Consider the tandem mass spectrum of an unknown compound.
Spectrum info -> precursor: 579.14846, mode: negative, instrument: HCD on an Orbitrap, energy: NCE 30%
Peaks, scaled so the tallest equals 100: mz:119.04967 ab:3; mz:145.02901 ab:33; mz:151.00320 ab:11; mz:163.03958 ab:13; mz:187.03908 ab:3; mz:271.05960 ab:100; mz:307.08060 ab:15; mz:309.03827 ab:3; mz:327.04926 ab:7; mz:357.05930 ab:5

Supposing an [M-H]- ion, M works out to 579.14846 + 1.0073 = 580.1557 Da.
Within 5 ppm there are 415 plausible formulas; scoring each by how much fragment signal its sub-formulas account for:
C32H22F2N4O5 -0.2 ppm, 100%
C28H27F3O10 +0.2 ppm, 100%
C30H24F4N4O2S +0.2 ppm, 100%
C30H28O12 -4.0 ppm, 100%
Result: C30H28O12 (-4.0 ppm, RDBE 17). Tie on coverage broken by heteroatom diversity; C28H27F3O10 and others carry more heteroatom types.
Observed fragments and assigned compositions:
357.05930 C18H13O8-, loss of C12H14O4
327.04926 C17H11O7-, loss of C13H16O5
307.08060 C15H15O7-, loss of C15H12O5
271.05960 C15H11O5-, loss of C15H16O7
163.03958 C9H7O3-, loss of C21H20O9; coumarate
151.00320 C7H3O4-, loss of C23H24O8
145.02901 C9H5O2-, loss of C21H22O10
Rough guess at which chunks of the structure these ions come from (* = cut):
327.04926 *OC(Oc1cc(O)c2c(c1)OC(c1ccc(O)cc1)CC2=O)C(*)O
307.08060 *C1OC(CO)C(O)C(OC(=O)C=Cc2ccc(O)cc2)C1O
271.05960 *Oc1cc(O)c2c(c1)OC(c1ccc(O)cc1)CC2=O
163.03958 *OC(=O)C=Cc1ccc(O)cc1
What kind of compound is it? Flavonoid glycosides
We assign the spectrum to 7-[3-O-(4-Hydroxycinnamoyl)-beta-D-glucopyranosyloxy]-4',5-dihydroxyflavanone, formula C30H28O12, SMILES c1(C=CC(=O)OC2C(O)C(CO)OC(Oc3cc(O)c4c(c3)OC(c3ccc(O)cc3)CC4=O)C2O)ccc(O)cc1.
